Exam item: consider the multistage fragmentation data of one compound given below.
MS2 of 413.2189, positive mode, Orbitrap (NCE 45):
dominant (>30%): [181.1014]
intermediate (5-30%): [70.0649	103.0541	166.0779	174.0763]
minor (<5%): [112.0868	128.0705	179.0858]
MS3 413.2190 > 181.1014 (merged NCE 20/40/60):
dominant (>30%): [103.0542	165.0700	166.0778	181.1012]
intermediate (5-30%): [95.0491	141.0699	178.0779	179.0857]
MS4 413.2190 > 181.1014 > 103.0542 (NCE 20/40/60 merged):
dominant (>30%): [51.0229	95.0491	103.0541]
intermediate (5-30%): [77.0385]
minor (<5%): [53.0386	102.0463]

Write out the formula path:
C22H29N4O4+ -(C8H16N4O4)-> C14H13+ -(C6H6)-> C8H7+
Question: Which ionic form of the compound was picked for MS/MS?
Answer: [M+H]+
Question: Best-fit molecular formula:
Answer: C22H28N4O4
Question: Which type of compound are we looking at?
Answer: Diphenylmethanes
Question: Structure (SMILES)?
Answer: NC(N)=NCCCC(NC(=O)COCC(c1ccccc1)c1ccccc1)C(=O)O
